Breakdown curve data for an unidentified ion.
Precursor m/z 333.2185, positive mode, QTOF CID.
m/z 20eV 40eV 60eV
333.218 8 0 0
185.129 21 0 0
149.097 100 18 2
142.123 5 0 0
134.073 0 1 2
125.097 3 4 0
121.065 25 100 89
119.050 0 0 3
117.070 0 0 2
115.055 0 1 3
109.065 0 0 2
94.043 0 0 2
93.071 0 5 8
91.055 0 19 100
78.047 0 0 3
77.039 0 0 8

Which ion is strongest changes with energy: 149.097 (C10H13O+) at the low end, 91.055 (C7H7+) at the high end.
- Which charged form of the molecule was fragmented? [M+H]+
- Identify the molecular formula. C19H28N2O3
- Name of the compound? 3-{7,7-dimethyl-2-oxabicyclo[3.2.0]heptan-6-yl}-1-[1-(2-methoxyphenyl)propyl]urea
- Output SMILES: CCC(NC(=O)NC1C2CCOC2C1(C)C)c1ccccc1OC
